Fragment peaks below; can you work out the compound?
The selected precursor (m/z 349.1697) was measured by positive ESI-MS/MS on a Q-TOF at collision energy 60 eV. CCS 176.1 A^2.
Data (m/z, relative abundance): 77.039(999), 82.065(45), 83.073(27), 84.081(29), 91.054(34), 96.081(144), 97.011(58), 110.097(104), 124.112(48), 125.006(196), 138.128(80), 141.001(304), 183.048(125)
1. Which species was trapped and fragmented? [M+H]+
2. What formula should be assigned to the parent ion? C17H25N4O2S+
3. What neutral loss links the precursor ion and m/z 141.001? C11H20N4
4. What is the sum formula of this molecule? C17H24N4O2S
5. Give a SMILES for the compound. O=S(=O)(CCCN1CCCCC1Cn1cncn1)c1ccccc1
